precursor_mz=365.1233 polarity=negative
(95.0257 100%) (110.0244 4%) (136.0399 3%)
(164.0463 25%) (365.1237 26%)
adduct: [M-H]-
formula: C17H17F3N4O2
precursor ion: C17H16F3N4O2-
fragments: 164.0463 C7H6N3O2-
name: 6-oxo-N-(1-{[4-(trifluoromethyl)phenyl]methyl}pyrrolidin-3-yl)-1,6-dihydropyridazine-3-carboxamide
smiles: O=C(NC1CCN(Cc2ccc(C(F)(F)F)cc2)C1)c1ccc(=O)[nH]n1
instrument: Bruker timsTOF Pro 2
collision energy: 40 eV
ccs: 194.3
